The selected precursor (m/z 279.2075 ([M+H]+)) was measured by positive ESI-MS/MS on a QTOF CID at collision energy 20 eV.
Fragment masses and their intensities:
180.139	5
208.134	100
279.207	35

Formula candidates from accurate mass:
C9H26N8S (+0.4 ppm), C16H26N2O2 (+2.9 ppm), C9H23FN8O (+8.4 ppm), C13H30N2O2S (-9.3 ppm); 8 CHNOPSFCl formulas within 10 ppm
Assigned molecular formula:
C16H26N2O2
For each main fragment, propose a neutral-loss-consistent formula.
208.134 C12H18NO2+, 180.139 C11H18NO+
Canonical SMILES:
O=C(C1CCC(C(=O)N2CCCC2)CC1)N1CCCC1
